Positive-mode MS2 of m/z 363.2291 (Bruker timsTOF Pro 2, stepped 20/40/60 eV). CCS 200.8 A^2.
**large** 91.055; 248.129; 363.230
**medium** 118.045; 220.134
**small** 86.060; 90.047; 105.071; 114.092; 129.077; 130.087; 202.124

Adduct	[M+H]+
Neutral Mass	362.2206
Formula	C20H30N2O4
Precursor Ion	C20H31N2O4+
Fragments	248.129 C14H18NO3+; 220.134 C13H18NO2+; 130.087 C6H12NO2+; 91.055 C7H7+; 90.047 C7H6+
Diagnostic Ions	91.055 = benzyl/tropylium
Smiles	CC1CN(Cc2ccc(C(=O)N3CC(C)OC(CO)C3)cc2)CC(C)O1
